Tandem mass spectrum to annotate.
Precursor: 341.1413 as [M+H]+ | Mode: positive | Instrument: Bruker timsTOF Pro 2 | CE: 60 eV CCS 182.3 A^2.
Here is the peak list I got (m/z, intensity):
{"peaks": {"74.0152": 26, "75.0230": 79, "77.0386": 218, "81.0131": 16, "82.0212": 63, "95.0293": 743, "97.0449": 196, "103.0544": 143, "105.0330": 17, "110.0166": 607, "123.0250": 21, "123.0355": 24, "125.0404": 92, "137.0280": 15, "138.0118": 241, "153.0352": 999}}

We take [M+H]+, so the intact neutral weighs 341.1413 - 1.0073 = 340.1340 Da.
60 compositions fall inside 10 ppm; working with C18H17FN4O2 (+1.4 ppm; RDBE 12).
Going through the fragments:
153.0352 C8H6FO2+, loss of C10H12N4
125.0404 C7H6FO+, loss of C11H12N4O
103.0544 C8H7+, loss of C10H11FN4O2
97.0449 C6H6F+, loss of C12H12N4O2
95.0293 C6H4F+, loss of C12H14N4O2
77.0386 C6H5+, loss of C12H13FN4O2; phenyl
75.0230 C6H3+, loss of C12H15FN4O2
Cleavage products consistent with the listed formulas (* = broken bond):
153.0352 *C(=O)c1cc(F)ccc1OC
125.0404 *c1cc(F)ccc1OC
103.0544 *CC(*)c1ccccc1
97.0449 *c1ccc(F)cc1*
Solution: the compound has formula C18H17FN4O2 and SMILES COc1ccc(F)cc1C(=O)NC(Cn1cncn1)c1ccccc1.
